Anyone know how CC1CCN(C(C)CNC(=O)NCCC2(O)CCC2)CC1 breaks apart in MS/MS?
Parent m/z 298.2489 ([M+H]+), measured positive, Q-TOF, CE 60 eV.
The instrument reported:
70.0661 (41)
77.0399 (19)
79.0552 (45)
81.0707 (28)
83.0863 (5)
84.0449 (17)
96.0448 (4)
96.0814 (4)
98.0972 (17)
100.1126 (36)
101.0719 (12)
113.0715 (100)
140.1441 (27)
153.1034 (4)
183.1498 (9)
